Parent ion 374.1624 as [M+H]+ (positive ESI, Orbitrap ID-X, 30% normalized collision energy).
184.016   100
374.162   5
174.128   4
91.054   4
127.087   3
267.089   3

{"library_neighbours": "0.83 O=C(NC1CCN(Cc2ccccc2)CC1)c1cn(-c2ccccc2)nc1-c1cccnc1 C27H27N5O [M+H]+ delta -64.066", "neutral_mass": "373.1557", "candidate_formulas": "C14H25F2NO8 (+0.8 ppm), C16H22F3N5S (+0.9 ppm), C20H24ClN3O2 (-1.6 ppm), C10H27N7O4S2 (-3.9 ppm); 37 CHNOPSFCl formulas within 5 ppm", "formula": "C20H24ClN3O2", "fragments": "184.016 C8H7ClNO2+; 174.128 C12H16N+; 91.054 C7H7+", "diagnostic_ions": "91.054 = benzyl/tropylium", "smiles": "COc1cc(N)c(Cl)cc1C(=O)NC1CCN(Cc2ccccc2)CC1", "name": "Clebopride"}
